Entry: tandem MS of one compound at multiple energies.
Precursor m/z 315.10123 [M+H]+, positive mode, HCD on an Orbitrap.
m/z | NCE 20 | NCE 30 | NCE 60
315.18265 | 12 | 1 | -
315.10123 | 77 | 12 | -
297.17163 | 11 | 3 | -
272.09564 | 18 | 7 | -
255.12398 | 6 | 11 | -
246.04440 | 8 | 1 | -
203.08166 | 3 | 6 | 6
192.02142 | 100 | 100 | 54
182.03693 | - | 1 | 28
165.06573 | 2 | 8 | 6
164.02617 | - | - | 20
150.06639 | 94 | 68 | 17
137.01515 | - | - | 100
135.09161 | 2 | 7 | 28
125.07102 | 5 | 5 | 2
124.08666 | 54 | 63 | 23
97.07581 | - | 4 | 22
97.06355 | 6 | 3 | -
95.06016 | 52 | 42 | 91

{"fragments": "192.02142 C10H7ClNO+; 164.02617 C9H7ClN+; 150.06639 C7H8N3O+; 124.08666 C6H10N3+; 97.07581 C5H9N2+; 95.06016 C5H7N2+", "formula": "C16H15ClN4O", "smiles": "Cc1cc(Cl)cc2cc(C(=O)N3Cc4cnn(C)c4C3)[nH]c12"}
